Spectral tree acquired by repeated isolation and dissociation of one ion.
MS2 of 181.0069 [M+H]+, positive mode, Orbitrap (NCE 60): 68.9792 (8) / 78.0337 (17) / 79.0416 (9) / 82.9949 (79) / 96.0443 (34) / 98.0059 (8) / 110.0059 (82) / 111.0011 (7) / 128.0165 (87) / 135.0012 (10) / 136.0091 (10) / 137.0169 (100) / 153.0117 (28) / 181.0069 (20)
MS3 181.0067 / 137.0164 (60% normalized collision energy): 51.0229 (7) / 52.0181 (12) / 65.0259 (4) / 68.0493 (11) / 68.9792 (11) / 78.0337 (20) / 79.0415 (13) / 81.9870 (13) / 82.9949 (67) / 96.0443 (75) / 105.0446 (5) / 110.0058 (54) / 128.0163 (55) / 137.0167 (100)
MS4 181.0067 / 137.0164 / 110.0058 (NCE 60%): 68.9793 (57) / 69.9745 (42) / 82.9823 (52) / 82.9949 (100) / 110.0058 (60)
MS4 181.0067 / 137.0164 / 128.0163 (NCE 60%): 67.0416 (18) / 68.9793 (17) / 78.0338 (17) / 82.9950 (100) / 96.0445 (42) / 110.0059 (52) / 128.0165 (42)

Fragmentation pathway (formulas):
C7H5N2O2S+, minus CO2 gives C6H5N2S+, minus CHN gives C5H4NS+
Formula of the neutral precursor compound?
C7H4N2O2S
Structure, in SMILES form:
c12nccc(C(=O)O)c1scn2
